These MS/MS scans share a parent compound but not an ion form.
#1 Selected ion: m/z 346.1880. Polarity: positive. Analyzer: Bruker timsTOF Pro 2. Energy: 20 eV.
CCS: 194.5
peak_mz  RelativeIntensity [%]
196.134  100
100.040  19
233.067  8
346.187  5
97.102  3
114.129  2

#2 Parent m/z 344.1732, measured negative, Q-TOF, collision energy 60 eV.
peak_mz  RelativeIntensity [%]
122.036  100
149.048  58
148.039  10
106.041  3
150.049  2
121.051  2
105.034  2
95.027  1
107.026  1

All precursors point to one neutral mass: 345.1807 from 346.1880 as [M+H]+, 345.1805 from 344.1732 as [M-H]-.
1. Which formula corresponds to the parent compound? C17H23N5O3
2. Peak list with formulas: from the [M+H]+ precursor, 233.067 C10H9N4O3+, 196.134 C11H18NO2+, 100.040 C4H6NO2+
3. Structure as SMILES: O=c1[nH]c2ccc(NC(=O)CCC(=O)NC3CCCCCC3)nc2[nH]1
